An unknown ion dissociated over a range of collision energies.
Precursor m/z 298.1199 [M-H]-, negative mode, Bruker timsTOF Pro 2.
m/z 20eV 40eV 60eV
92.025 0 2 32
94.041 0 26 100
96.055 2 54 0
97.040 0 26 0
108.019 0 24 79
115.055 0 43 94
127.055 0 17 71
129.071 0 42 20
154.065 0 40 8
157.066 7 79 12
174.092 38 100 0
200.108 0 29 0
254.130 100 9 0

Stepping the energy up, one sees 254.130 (C15H16N3O-) lose its lead to 94.041 (C4H4N3-).
1. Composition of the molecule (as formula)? C16H17N3O3
2. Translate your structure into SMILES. O=C(O)Cn1cc(NC(=O)CC2CCc3ccccc32)cn1
